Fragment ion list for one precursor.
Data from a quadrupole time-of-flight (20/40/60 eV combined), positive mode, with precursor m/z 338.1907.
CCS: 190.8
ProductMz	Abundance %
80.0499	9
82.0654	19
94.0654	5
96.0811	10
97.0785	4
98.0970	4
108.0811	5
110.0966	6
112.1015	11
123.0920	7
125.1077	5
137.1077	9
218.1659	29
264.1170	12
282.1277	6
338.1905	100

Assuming [M+H]+, what neutral mass results? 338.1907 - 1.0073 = 337.1834 Da.
Accurate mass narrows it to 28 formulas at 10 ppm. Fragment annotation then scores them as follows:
C12H22F3N7O -1.1 ppm, 76%
C15H21F2N7 +2.3 ppm, 81%
C17H27N3O2S +3.0 ppm, 89%
C10H24FN9OS +7.6 ppm, 85%
C14H23N7O3 -8.3 ppm, 76%
Since C17H27N3O2S explains more fragment intensity than any rival, it was chosen (+3.0 ppm, RDBE 6).
Assigned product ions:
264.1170 C13H18N3OS+, loss of C4H10O
218.1659 C13H20N3+, loss of C4H8O2S
112.1015 C6H12N2+, loss of C11H16NO2S
96.0811 C6H10N+, loss of C11H18N2O2S
82.0654 C5H8N+, loss of C12H20N2O2S
Annotation: CN1C2CCC1CN(c1ccc(S(=O)(=O)C(C)(C)C)nc1)CC2, C17H27N3O2S
